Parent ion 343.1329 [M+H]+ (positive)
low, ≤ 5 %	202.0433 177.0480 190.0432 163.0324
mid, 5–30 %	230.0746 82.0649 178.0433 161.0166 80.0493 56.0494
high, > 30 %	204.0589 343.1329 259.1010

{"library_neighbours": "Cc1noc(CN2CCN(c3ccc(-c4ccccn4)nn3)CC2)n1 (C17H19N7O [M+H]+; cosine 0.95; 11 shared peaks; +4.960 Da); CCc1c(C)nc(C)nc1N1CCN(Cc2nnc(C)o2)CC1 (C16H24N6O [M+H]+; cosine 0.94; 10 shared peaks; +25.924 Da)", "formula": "C16H18N6OS", "groups": "tertiary amine, piperazine, thiophene", "smiles": "Cc1nc(CN2CCN(c3ccc(-c4cccs4)nn3)CC2)no1", "instrument": "Orbitrap ID-X", "collision_energy": "NCE 20/30/60 merged"}
